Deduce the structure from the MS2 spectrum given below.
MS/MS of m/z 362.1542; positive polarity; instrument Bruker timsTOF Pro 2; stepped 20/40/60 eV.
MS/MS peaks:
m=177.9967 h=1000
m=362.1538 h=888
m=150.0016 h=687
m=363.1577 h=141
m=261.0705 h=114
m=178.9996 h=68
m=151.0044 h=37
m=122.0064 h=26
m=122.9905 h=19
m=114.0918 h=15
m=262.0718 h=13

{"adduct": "[M+H]+", "neutral_mass": "361.1460", "precursor_ion": "C18H24N3O3S+", "fragments": "261.0705 C13H13N2O2S+; 177.9967 C8H4NO2S+; 150.0016 C7H4NOS+", "formula": "C18H23N3O3S", "rdbe": "9", "groups": "amide, tertiary amine, piperidine, furan, thiazole", "smiles": "O=C(c1cnc(-c2ccco2)s1)N1CCC(N2CCCOCC2)CC1"}
